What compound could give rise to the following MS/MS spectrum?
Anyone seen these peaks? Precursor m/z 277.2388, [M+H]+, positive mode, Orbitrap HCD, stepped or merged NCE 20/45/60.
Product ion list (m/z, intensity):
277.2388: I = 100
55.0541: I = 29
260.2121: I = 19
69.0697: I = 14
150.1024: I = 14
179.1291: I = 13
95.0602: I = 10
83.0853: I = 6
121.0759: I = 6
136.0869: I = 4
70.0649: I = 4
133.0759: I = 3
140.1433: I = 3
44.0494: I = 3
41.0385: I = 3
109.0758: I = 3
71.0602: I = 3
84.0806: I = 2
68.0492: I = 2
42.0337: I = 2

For [M+H]+ the neutral molecule weighs 277.2388 - 1.0073 = 276.2315.
Neutral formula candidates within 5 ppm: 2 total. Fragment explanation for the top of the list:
C16H28N4 +0.5 ppm, 100%
C13H29FN4O -3.7 ppm, 48%
The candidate C16H28N4 wins on explained fragment intensity; error +0.5 ppm, RDBE 5.
The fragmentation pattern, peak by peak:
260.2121 C16H26N3+, loss of ammonia (H3N)
179.1291 C9H15N4+, loss of C7H14
150.1024 C8H12N3+, loss of C8H17N
69.0697 C5H9+, loss of C11H20N4
55.0541 C4H7+, loss of C12H22N4
Everything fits Cn1cc(C2CN(CCC(C)(C)C3CC3)CC2N)cn1, a C16H28N4 molecule.
